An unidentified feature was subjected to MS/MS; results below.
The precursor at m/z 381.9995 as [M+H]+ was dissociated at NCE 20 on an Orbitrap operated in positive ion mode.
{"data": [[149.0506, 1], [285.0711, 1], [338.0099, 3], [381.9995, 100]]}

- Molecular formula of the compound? C15H10BrF2N3O2
- Structure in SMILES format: Cn1cnc2c(F)c(Nc3ccc(Br)cc3F)c(C(=O)O)cc21
